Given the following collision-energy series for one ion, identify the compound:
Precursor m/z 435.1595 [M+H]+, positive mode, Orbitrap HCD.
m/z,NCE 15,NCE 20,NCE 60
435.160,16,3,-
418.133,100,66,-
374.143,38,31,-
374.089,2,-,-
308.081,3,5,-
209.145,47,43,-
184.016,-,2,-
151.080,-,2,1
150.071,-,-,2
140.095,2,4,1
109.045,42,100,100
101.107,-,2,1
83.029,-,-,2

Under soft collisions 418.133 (C21H22ClFN3O3+) leads; under hard collisions 109.045 (C7H6F+) leads.
FRAGMENTS	418.133 C21H22ClFN3O3+; 374.143 C20H22ClFN3O+; 209.145 C12H18FN2+; 109.045 C7H6F+
FORMULA	C21H24ClFN4O3
SMILES	CC1CN(Cc2ccc(F)cc2)CCN1C(=O)COc1ccc(Cl)cc1NC(N)=O
